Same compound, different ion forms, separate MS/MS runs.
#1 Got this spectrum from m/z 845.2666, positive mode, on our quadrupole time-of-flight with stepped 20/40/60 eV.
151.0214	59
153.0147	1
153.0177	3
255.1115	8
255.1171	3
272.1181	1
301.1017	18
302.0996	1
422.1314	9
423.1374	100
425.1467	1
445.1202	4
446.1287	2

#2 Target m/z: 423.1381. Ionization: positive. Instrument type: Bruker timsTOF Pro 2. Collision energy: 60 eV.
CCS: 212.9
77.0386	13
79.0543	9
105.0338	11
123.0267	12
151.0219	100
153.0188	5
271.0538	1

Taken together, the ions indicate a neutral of 422.1297 from 845.2666 as [2M+H]+, 422.1308 from 423.1381 as [M+H]+.
Formula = C23H22N2O4S
Fragments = from the [M+H]+ precursor, 151.0219 C8H7OS+, 123.0267 C7H7S+, 105.0338 C7H5O+, 79.0543 C6H7+, 77.0386 C6H5+
Smiles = O=C(Nc1cc(OC)c(NC(=O)c2cc3c(s2)CCC3)cc1OC)c1ccccc1
Name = N-(4-benzamido-2,5-dimethoxyphenyl)-4H,5H,6H-cyclopenta[b]thiophene-2-carboxamide
